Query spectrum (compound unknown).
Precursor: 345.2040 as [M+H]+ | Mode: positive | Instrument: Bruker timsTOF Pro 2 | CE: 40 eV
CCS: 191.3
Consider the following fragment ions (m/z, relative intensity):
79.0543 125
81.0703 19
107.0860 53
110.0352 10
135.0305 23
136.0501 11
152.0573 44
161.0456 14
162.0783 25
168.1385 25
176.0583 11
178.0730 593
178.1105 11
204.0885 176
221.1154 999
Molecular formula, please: C17H24N6O2
Substructure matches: amide; aniline nitrogen; piperazine; pyrazole; pyrimidine
SMILES: n1cc2c(=O)nc(N3CCN(C(=O)CCC4CCCC4)CC3)[nH]c2[nH]1
